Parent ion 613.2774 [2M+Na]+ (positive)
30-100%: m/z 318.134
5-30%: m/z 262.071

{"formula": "C16H17N5O", "fragments": "262.071 C12H9N5NaO+", "groups": "amide, nitrile, benzene ring", "smiles": "CC(C)(C)n1cc(C(=O)N2CCc3ccc(C#N)cc32)nn1", "instrument": "Bruker timsTOF Pro 2", "collision_energy": "40 eV", "ccs": "240.8"}
